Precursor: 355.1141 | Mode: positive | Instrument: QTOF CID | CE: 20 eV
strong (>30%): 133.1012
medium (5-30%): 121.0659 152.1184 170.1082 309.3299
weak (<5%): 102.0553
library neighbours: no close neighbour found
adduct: [M+NH4]+
neutral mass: 337.0806
candidate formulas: C16H19NO3S2 (-1.1 ppm), C9H16F4N3O4P (-3.5 ppm), C16H16FNO4S (+5.5 ppm), C13H21Cl2N3OS (+6.0 ppm); 81 CHNOPSFCl formulas within 10 ppm
formula: C16H19NO3S2
fragments: 133.1012 C10H13+
name: 3-methanesulfonyl-N-[(2,4,6-trimethylphenyl)methyl]thiophene-2-carboxamide
smiles: Cc1cc(C)c(CNC(=O)c2sccc2S(C)(=O)=O)c(C)c1
